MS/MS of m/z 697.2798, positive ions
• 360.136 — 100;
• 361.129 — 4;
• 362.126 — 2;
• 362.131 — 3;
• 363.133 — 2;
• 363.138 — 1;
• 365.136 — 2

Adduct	[2M+Na]+
Neutral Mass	337.1460
Formula	C16H23N3O3S
Instrument	Bruker timsTOF Pro 2
Collision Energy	20 eV
Ccs	257.9
